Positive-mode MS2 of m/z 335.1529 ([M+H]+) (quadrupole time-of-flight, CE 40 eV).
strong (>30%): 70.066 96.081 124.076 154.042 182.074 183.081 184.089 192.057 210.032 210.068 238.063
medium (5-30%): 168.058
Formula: C18H23ClN2O2
Smiles: CCc1ccc(Cl)c(CC)c1NC(=O)C1CC(=O)N(C2CC2)C1
